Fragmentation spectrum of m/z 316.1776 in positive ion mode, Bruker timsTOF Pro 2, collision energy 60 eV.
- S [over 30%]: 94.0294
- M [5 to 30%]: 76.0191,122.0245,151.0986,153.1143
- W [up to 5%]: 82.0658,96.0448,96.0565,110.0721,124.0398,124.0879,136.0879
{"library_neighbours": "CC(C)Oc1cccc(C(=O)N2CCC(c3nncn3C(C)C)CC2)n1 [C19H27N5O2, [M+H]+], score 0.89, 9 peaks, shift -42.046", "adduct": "[M+H]+", "formula": "C16H21N5O2", "smiles": "CC(C)n1cnnc1C1CCN(C(=O)c2cncc(O)c2)CC1"}
